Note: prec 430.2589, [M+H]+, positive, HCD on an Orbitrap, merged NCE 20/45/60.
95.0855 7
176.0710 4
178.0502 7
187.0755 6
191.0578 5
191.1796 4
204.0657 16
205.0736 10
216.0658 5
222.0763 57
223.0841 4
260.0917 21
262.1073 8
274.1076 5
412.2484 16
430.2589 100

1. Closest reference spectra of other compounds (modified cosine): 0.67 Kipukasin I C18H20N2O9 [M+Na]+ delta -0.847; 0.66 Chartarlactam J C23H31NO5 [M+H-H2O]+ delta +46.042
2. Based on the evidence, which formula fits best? C25H35NO5
3. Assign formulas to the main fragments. 412.2484 C25H34NO4+, 262.1073 C14H16NO4+, 260.0917 C14H14NO4+, 222.0763 C11H12NO4+, 205.0736 C11H11NO3+, 204.0657 C11H10NO3+, 178.0502 C9H8NO3+, 95.0855 C7H11+
4. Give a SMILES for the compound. CC1CCC2C(C)(C)C(O)CCC2(C)C12Cc1c(O)cc3c(c1O2)CN(CCO)C3=O
5. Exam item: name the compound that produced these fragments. Stachybotramide
6. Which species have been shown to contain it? Stachybotrys cylindrospora, Stachybotrys chartarum
